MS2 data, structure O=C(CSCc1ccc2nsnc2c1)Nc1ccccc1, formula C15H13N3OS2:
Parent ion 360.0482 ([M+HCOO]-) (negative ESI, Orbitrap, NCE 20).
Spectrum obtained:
Ion m/z	norm. int.	label
44.9976	2.7
134.0604	10.5	C8H8NO-
179.9812	9.6
195.0046	25.8	C8H7N2S2-
280.0540	56.7
314.0417	100.0	C15H12N3OS2-
